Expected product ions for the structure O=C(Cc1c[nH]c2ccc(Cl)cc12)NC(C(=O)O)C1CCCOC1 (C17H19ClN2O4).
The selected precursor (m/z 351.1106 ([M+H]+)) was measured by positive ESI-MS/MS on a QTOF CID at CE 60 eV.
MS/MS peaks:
Peak: 164.027 / 100
Peak: 128.050 / 23
Peak: 129.057 / 19
Peak: 101.039 / 8
Peak: 102.047 / 5
Peak: 114.092 / 4
CCS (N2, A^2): 176.4
